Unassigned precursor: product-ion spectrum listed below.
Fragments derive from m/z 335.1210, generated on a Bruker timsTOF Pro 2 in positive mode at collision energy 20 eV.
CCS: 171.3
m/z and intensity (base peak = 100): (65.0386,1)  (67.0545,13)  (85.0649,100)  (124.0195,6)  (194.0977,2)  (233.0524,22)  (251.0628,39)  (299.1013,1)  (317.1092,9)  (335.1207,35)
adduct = [M+H]+
precursor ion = C17H17F2N2O3+
fragments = 251.0628 C12H9F2N2O2+, 233.0524 C12H7F2N2O+, 85.0649 C5H9O+
formula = C17H16F2N2O3
smiles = C(Oc1ccc(F)cc1NC(=O)c1ccc(F)cn1)C1CCCO1
